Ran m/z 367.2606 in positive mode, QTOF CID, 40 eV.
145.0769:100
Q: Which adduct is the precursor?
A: [M+H]+
Q: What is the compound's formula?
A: C21H30N6
Q: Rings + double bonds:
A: 10
Q: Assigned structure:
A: Cc1ccc2ncc(CN(C)CC3CCCN(C)C3c3cnn(C)c3)n2c1
